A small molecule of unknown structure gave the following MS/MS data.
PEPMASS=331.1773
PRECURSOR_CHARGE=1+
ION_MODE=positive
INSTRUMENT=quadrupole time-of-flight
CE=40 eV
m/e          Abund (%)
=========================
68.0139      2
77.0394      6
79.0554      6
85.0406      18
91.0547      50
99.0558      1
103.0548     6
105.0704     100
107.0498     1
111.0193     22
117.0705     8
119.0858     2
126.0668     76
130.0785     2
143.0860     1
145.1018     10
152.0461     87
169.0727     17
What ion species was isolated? [M+H]+. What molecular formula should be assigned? C17H22N4O3. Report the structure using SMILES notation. COc1cc(NC(=O)NC(c2ccccc2)C(C)(C)CO)ncn1.
